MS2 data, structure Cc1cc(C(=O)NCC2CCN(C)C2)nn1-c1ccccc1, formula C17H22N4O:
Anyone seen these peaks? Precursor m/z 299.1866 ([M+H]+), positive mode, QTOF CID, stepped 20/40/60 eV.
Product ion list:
mass:
89.0389,96.0812,98.0970,116.0503,130.0658,142.0533,159.0929,171.0927,183.0800,185.0721,187.0874,198.1036,281.1768,299.1874
Int.:
3,5,3,5,4,18,3,2,2,63,9,5,5,100
Collision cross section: 178.6
